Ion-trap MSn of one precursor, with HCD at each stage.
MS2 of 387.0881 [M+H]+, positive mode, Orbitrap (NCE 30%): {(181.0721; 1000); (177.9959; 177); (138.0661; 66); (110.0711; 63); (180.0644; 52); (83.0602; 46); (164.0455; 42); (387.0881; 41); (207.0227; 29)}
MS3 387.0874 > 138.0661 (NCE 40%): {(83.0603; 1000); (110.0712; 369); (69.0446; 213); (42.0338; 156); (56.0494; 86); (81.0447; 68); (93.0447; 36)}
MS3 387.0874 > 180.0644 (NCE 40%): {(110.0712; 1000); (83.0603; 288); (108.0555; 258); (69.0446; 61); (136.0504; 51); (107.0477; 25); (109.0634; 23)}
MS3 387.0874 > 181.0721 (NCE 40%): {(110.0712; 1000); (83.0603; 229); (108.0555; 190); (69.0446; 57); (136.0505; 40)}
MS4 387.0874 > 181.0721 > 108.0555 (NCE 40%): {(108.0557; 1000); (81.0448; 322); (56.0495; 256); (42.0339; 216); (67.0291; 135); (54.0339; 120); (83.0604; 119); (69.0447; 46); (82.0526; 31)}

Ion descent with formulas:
C16H15N6O4S+ -(C10H7N3O3S)-> C6H8N3O+
C16H15N6O4S+ -(C9H7N2O2S)-> C7H8N4O2+
C16H15N6O4S+ -(C9H6N2O2S)-> C7H9N4O2+ -(C2H3NO2)-> C5H6N3+
1. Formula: C16H14N6O4S
2. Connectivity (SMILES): Cn1ccnc1C1(CNC(=O)c2cc3cc[nH]c(=O)c3s2)NC(=O)NC1=O
